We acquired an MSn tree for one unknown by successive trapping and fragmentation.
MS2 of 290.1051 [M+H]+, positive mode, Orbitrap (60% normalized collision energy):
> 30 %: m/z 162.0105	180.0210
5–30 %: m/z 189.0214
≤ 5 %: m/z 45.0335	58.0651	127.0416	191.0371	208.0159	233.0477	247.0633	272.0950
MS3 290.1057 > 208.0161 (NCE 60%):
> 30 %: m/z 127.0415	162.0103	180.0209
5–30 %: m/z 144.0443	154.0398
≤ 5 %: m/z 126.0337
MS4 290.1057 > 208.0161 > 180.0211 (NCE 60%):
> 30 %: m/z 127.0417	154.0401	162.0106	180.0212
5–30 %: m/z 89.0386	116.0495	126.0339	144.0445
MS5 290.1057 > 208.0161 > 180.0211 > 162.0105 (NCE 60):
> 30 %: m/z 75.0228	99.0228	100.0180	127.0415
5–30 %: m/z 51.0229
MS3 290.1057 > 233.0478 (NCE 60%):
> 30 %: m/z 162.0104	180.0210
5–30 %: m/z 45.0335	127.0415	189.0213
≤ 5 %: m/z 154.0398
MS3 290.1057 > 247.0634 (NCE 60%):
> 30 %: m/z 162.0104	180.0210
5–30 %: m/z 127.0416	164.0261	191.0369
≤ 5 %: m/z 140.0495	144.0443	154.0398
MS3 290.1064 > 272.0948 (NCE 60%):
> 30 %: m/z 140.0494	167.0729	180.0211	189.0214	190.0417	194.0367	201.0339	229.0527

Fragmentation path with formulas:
C15H17ClN3O+ -(C3H7N)-> C12H10ClN2O+
C15H17ClN3O+ -(C2H5N)-> C13H12ClN2O+
C15H17ClN3O+ -(H2O)-> C15H15ClN3+
What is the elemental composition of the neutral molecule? C15H16ClN3O. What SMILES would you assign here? CN1CCN(C(=O)c2cc(Cl)c3ccccc3n2)CC1.
